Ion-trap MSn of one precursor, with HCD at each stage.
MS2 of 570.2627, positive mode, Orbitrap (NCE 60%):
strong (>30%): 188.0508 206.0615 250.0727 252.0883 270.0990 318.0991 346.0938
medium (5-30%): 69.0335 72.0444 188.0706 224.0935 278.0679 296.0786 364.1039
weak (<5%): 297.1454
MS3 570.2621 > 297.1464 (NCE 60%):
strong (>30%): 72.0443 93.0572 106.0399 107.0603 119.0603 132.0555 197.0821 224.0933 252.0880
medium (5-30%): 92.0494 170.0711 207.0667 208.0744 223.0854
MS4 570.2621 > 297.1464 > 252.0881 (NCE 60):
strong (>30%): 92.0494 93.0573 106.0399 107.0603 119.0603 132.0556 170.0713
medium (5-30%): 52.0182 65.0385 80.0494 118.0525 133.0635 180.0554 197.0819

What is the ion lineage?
C31H33FN7O3+ -(C16H16FNO2)-> C15H17N6O+ -(C2H7N)-> C13H10N5O+
Name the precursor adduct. [M+H]+. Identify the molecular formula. C31H32FN7O3. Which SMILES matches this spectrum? CN(C)C(=O)c1cc2cnc(Nc3ccc(NC(=O)C4(C(=O)Nc5ccc(F)cc5)CC4)cc3)nc2n1C1CCCC1. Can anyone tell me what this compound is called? CDK9-IN-8.
